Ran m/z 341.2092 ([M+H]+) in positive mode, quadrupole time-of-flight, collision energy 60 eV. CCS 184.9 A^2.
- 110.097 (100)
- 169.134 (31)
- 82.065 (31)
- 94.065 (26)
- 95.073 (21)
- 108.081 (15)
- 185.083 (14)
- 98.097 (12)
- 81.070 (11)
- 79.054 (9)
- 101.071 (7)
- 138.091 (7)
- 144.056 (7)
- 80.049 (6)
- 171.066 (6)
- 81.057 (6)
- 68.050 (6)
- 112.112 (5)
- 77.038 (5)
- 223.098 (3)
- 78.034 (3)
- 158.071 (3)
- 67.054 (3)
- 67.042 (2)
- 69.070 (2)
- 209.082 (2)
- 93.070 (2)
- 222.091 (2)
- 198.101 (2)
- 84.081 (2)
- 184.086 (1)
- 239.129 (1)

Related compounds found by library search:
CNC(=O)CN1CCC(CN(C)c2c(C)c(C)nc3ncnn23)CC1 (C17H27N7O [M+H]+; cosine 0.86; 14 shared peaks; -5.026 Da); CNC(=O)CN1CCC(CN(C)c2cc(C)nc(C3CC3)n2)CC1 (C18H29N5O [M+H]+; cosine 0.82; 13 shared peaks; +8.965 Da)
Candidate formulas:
C16H33ClO5 (+0.8 ppm), C18H24N6O (+2.2 ppm), C15H34ClN2O2P (-8.0 ppm), C16H34Cl2N2O (-8.5 ppm); 33 CHNOPSFCl formulas within 10 ppm
What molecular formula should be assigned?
C18H24N6O
What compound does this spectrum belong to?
2-{4-[({3-cyanoimidazo[1,2-a]pyridin-2-yl}(methyl)amino)methyl]piperidin-1-yl}-N-methylacetamide
SMILES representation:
CNC(=O)CN1CCC(CN(C)c2nc3ccccn3c2C#N)CC1
